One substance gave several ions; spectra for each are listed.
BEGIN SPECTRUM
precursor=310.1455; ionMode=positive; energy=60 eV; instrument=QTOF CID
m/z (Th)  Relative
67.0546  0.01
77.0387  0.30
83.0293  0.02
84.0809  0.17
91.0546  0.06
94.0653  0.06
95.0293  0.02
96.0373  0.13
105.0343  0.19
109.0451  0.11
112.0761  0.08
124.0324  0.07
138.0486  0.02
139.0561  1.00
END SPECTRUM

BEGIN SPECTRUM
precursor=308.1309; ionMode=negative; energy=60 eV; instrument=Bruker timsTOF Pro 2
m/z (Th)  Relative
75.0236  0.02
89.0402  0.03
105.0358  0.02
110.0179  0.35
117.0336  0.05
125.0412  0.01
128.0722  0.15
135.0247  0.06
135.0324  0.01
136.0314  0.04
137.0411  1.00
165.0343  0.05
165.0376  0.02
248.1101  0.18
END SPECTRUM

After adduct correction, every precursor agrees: 309.1382 from 310.1455 as [M+H]+, 309.1382 from 308.1309 as [M-H]-.
FORMULA: C16H20FNO4
FRAGMENTS: from the [M-H]- precursor, 248.1101 C14H15FNO2-; 137.0411 C8H6FO-; 135.0247 C8H4FO-; 128.0722 C6H10NO2-; 110.0179 C6H3FO-
SMILES: COc1ccc(CCC(=O)N2CCC(C(=O)O)CC2)cc1F
